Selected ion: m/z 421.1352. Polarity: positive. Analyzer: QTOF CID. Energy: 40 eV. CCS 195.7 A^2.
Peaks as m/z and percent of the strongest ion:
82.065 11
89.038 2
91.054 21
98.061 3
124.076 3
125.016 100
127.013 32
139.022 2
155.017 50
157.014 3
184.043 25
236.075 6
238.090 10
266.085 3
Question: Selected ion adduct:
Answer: [M+H]+
Question: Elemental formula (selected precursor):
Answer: C21H26ClN2O3S+
Question: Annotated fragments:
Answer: 184.043 C8H10NO2S+, 155.017 C7H7O2S+, 125.016 C7H6Cl+
Question: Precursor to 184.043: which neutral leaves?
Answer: C13H16ClNO
Question: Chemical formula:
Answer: C21H25ClN2O3S
Question: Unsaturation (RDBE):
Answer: 10
Question: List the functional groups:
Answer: amide, sulfonamide, benzene ring, piperidine, aryl chloride
Question: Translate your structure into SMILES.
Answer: Cc1ccc(S(=O)(=O)N2CCC(C(=O)N(C)Cc3ccc(Cl)cc3)CC2)cc1
Question: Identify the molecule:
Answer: N-[(4-chlorophenyl)methyl]-N-methyl-1-(4-methylbenzenesulfonyl)piperidine-4-carboxamide
